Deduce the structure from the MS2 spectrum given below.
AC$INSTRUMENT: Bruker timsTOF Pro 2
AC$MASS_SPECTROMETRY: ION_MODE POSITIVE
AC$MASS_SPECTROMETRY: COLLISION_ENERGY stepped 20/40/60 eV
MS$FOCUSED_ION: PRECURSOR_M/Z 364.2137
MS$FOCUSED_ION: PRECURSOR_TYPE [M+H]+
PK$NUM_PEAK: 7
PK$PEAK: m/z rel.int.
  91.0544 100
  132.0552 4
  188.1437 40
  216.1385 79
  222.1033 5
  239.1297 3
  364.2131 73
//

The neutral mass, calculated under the [M+H]+ assumption, is 364.2137 - 1.0073 = 363.2064 Da.
Mass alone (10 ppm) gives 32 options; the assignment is C21H25N5O, error +1.4 ppm, RDBE 12.
Peak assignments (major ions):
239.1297 C14H15N4+, loss of C7H11NO
216.1385 C14H18NO+, loss of C7H8N4
188.1437 C13H18N+, loss of C8H8N4O
132.0552 C7H6N3+, loss of C14H20N2O
91.0544 C7H7+, loss of C14H19N5O; benzyl/tropylium
Identified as CC1(C(=O)NCc2nc3cccnc3[nH]2)CCN(Cc2ccccc2)CC1 (molecular formula C21H25N5O).
